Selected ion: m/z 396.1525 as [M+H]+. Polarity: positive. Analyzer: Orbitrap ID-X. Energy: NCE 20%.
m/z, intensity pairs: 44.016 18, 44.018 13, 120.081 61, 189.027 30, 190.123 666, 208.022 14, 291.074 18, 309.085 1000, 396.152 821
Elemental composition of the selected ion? C19H21F3N3O3+. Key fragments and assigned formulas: 309.085 C15H12F3N2O2+, 190.123 C12H16NO+, 120.081 C8H10N+. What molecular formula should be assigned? C19H20F3N3O3. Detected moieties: amide; tertiary amine; benzene ring; pyridine; morpholine; trifluoromethyl. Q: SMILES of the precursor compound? O=C(NC(CN1CCOCC1)c1ccccc1)c1cc(C(F)(F)F)c[nH]c1=O.
